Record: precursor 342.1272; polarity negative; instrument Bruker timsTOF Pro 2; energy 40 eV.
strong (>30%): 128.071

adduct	[M-H]-
candidate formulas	C15H19F2N3O4 (+0.3 ppm), C12H24Cl2FN5O (+0.8 ppm), C11H24ClFN5O2P (+1.3 ppm), C14H27Cl2NO4 (+8.1 ppm), C12H23F2N3O4S (-9.5 ppm); 58 CHNOPSFCl formulas within 10 ppm
formula	C15H19F2N3O4
fragments	128.071 C6H10NO2-
name	1-({[2-(2,2-difluoroethoxy)pyridin-3-yl]methyl}carbamoyl)piperidine-3-carboxylic acid
smiles	O=C(O)C1CCCN(C(=O)NCc2cccnc2OCC(F)F)C1
